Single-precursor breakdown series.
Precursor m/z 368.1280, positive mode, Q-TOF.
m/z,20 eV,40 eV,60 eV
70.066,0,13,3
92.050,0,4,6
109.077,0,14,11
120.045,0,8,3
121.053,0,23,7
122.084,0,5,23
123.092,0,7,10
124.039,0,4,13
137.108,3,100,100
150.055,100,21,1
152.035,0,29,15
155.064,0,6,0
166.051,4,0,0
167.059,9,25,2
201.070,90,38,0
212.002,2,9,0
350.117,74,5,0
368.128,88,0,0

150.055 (C8H8NO2+) rules the low-energy spectrum, and 137.108 (C8H13N2+) rules the high-energy one.
Adduct	[M+H]+
Formula	C16H21N3O5S
Smiles	CCc1nn(C)c(CC)c1S(=O)(=O)Nc1cc(C(=O)O)ccc1OC
